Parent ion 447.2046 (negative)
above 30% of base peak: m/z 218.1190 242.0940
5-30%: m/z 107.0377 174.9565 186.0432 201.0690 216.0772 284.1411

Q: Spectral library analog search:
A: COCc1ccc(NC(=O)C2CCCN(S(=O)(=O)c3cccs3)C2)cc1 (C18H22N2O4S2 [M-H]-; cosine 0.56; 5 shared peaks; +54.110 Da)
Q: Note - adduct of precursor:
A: [M-H]-
Q: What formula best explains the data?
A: C25H28N4O4
Q: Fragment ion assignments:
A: 284.1411 C16H18N3O2-, 242.0940 C13H12N3O2-, 218.1190 C13H16NO2-, 216.0772 C11H10N3O2-, 107.0377 C6H5NO-
Q: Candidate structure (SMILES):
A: COc1ccc(-n2nc(N3CCCC(C(=O)NCc4cccc(OC)c4)C3)ccc2=O)cc1
Q: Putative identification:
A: 1-[1-(4-METHOXYPHENYL)-6-OXO-1,6-DIHYDROPYRIDAZIN-3-YL]-N-[(3-METHOXYPHENYL)METHYL]PIPERIDINE-3-CARBOXAMIDE
Q: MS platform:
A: Orbitrap ID-X
Q: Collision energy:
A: NCE 45
